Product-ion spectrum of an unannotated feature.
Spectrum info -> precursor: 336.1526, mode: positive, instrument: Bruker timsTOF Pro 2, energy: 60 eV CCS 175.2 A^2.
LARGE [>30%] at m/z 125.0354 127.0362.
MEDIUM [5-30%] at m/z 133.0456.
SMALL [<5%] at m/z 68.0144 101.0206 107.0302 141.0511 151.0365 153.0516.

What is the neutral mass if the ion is [M+H]+? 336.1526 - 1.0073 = 335.1453 Da.
With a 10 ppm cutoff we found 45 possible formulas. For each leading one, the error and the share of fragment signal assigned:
C12H17N9O3 -0.3 ppm, 98%
C14H20F3N3O3 -1.1 ppm, 100%
C17H19F2N3O2 +2.4 ppm, 100%
C15H24F2NO3P -2.6 ppm, 99%
C14H23F2N3O2S -7.7 ppm, 99%
Peak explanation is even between C17H19F2N3O2 and C14H20F3N3O3. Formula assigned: C17H19F2N3O2 (+2.4 ppm, RDBE 9).
Fragment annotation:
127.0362 C7H5F2+, loss of C10H15N3O2
125.0354 C5H5N2O2+, loss of C12H15F2N
Fragmentation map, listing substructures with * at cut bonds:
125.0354 *C(=O)c1cc(O)n(C)n1
The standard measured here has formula C17H19F2N3O2 and structure Cn1nc(C(=O)NCC2(c3c(F)cccc3F)CCCC2)cc1O.
